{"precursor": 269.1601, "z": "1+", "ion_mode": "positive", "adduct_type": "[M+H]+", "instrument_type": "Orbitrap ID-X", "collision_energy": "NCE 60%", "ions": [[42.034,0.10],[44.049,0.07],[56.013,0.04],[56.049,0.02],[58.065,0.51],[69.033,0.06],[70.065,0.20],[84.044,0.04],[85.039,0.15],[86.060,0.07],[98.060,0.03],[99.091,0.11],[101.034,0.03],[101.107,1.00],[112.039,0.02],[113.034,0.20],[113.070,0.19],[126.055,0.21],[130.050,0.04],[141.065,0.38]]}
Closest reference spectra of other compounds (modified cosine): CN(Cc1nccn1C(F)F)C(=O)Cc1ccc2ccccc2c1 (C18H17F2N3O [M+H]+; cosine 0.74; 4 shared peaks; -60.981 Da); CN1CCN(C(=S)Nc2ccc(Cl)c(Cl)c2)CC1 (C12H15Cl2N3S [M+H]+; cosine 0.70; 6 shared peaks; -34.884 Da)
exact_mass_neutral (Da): 268.1535
Possible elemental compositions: C7H21ClN8O (+0.5 ppm), C10H22F2N4S (-1.9 ppm), C11H24O7 (+2.3 ppm), C12H20N4O3 (-2.7 ppm), C12H23ClF2N2 (+3.9 ppm)
Which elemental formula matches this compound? C12H20N4O3
Peak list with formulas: 141.065 C6H9N2O2+; 101.107 C5H13N2+; 58.065 C3H8N+
Groups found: amide, imide, tertiary amine, urea, piperazine
Structure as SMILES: CN1CCN(C(=O)CCCN2C(=O)CNC2=O)CC1
